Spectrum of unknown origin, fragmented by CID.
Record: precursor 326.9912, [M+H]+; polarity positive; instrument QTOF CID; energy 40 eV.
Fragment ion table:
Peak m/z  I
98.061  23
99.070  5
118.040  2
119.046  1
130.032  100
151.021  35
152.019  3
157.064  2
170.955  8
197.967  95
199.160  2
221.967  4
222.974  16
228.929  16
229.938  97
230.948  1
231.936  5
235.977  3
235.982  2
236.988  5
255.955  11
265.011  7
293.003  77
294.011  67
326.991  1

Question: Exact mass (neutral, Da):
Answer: 325.9837
Question: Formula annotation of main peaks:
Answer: 255.955 C8H7BrN3S+, 197.967 C6H5BrN3+, 130.032 C5H8NOS+, 99.070 C5H9NO+, 98.061 C5H8NO+
Question: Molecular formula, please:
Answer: C11H11BrN4OS
Question: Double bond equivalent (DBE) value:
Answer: 8
Question: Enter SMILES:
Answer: n1cc(Br)cc2nc(SC3CCN(C)C3=O)[nH]c12
